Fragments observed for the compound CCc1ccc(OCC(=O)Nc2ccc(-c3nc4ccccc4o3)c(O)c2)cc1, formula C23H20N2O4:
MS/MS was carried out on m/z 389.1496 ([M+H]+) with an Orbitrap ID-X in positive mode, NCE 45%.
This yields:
{"MZ": [135.0802, 225.0783, 226.0737, 227.0814, 239.0815, 267.0765, 389.1498], "y": [5, 10, 15, 9, 8, 100, 3], "annotation": ["C9H11O+", "C14H11NO2+", "C13H10N2O2+", "C13H11N2O2+", "C14H11N2O2+", "C15H11N2O3+", "C23H21N2O4+"]}
